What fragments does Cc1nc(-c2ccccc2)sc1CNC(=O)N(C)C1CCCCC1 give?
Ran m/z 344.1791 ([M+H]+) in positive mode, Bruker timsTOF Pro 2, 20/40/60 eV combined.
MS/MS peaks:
m/z|Int.
188.054|10
189.062|21
231.060|100
344.181|48
